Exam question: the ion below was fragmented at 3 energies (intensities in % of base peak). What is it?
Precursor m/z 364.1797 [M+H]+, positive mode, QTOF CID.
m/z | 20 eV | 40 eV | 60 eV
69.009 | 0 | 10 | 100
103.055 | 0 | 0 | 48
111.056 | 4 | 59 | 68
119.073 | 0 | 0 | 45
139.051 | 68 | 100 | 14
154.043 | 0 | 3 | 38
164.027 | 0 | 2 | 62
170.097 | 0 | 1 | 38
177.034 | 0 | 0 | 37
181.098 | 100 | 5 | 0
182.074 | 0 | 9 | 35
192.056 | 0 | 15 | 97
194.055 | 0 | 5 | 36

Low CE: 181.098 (C9H13N2O2+) most intense. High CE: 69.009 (C2HN2O+) most intense.
- Best-fit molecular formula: C19H26ClN3O2
- Elucidated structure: c1(NC(=O)CCCc2nc(C(C)C)no2)c(CC)ccc(Cl)c1CC
